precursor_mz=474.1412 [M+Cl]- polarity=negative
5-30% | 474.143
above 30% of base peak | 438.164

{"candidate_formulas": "C21H24F3N3O4 (-0.2 ppm), C16H33ClF2NO6P (+3.6 ppm), C24H23F6N (-3.8 ppm); 96 CHNOPSFCl formulas within 5 ppm", "formula": "C21H24F3N3O4", "fragments": "438.164 C21H23F3N3O4-", "smiles": "COc1cn(CC(=O)Nc2ccc(OC(F)(F)F)cc2)c(CN2CCCCC2)cc1=O", "instrument": "Orbitrap ID-X", "collision_energy": "NCE 15"}
